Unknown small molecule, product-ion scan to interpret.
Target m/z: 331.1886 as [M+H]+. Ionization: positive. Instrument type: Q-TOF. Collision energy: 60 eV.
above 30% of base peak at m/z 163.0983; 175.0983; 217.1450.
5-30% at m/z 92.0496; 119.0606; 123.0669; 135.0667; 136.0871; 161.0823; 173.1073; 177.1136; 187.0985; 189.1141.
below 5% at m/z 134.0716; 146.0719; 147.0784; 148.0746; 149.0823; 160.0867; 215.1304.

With [M+H]+ as the ion type, we get M = 331.1886 - 1.0073 = 330.1813.
A 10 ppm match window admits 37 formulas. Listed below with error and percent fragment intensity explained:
C13H23FN6O3 -0.7 ppm, 56%
C14H27N4O3P -2.3 ppm, 56%
C16H22N6O2 +2.7 ppm, 98%
C11H20F2N10 -8.2 ppm, 95%
C21H22N4 -9.5 ppm, 97%
best_formula=C16H22N6O2 ppm_error=+2.7 rdbe=9
Sub-formulas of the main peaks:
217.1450 C12H17N4+, loss of C4H6N2O2
175.0983 C9H11N4+, loss of C7H12N2O2
163.0983 C8H11N4+, loss of C8H12N2O2
123.0669 C5H7N4+, loss of C11H16N2O2
119.0606 C7H7N2+, loss of C9H16N4O2
Bond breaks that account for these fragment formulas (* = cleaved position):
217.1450 *C1CN(c2cc(NCC3CC3)ncn2)CC1*
163.0983 *N(*)c1cc(NCC2CC2)ncn1
In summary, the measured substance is Cn1cc(OC2CN(c3cc(NCC4CC4)ncn3)CC2O)cn1, of composition C16H22N6O2.
